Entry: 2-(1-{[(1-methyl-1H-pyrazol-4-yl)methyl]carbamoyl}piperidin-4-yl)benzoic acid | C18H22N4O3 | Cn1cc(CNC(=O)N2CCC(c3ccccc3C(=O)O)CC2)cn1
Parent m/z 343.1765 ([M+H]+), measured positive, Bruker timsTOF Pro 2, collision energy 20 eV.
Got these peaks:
s, above 30% of base peak | 83.0612 232.0973
m, 5-30% | 95.0610 171.0806 188.1076 206.1183 261.1239
w, below 5% | 214.0866
